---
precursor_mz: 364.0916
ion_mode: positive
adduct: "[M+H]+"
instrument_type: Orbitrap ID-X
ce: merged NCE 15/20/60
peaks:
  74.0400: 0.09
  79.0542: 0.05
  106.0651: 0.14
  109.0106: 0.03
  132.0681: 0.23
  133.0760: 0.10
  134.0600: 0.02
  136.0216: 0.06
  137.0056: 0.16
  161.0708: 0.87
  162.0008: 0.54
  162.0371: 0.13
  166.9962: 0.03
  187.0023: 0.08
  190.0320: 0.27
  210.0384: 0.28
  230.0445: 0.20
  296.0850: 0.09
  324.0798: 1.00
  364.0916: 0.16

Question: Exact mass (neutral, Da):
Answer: 363.0853
Question: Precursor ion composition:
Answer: C17H16F2N3O2S+
Question: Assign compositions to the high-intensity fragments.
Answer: 324.0798 C17H14N3O2S+, 210.0384 C10H9FNOS+, 190.0320 C10H8NOS+, 162.0008 C8H4NOS+, 161.0708 C9H9N2O+
Question: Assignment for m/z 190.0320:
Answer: C10H8NOS+
Question: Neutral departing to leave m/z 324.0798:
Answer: F2H2
Question: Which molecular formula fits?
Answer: C17H15F2N3O2S
Question: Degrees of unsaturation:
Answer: 11
Question: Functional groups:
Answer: amide; thioether; benzene ring; furan; pyrazole
Question: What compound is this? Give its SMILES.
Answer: O=C(NCCn1cc(-c2ccoc2)cn1)c1ccccc1SC(F)F
